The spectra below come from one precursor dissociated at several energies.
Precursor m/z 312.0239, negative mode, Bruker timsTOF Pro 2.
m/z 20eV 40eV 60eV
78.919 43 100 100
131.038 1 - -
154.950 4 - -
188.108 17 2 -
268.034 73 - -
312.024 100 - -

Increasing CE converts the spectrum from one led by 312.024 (C13H15BrNO3-) to one led by 78.919 (Br-).
{"adduct": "[M-H]-", "formula": "C13H16BrNO3", "smiles": "CC(C)CC(NC(=O)c1cccc(Br)c1)C(=O)O"}
